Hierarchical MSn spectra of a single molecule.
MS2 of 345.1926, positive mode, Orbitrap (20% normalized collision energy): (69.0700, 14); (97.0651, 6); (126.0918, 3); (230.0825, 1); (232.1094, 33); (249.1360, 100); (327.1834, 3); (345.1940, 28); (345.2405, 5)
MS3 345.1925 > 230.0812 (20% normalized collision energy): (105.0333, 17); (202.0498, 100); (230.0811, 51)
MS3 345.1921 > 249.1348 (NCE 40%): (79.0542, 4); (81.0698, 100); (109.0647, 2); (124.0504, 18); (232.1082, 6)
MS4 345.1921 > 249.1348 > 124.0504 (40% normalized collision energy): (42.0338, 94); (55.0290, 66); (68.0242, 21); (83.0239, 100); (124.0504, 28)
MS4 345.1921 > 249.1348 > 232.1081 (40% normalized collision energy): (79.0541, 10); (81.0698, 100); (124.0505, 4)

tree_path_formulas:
C18H25N4O3+ -(C6H8O)-> C12H17N4O2+ -(C7H11NO)-> C5H6N3O+
C18H25N4O3+ -(C6H8O)-> C12H17N4O2+ -(H3N)-> C12H14N3O2+
adduct	[M+H]+
formula	C18H24N4O3
smiles	Cc1nc(-c2noc(C3CCC(NC(=O)C4CCCC4)CC3)n2)co1
